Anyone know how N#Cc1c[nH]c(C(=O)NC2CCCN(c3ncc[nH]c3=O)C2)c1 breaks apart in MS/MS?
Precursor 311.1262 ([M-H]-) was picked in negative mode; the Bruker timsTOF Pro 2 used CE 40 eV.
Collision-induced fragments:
m/z (Th),Abundance [%],Ion
91.0308,69,C5H3N2-
109.0280,7,
110.0354,4,C4H4N3O-
116.0253,13,C6H2N3-
134.0364,30,C6H4N3O-
176.0817,7,C9H10N3O-
193.1098,100,C9H13N4O-
217.1092,4,C11H13N4O-
311.1266,4,C15H15N6O2-
CCS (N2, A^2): 171.8
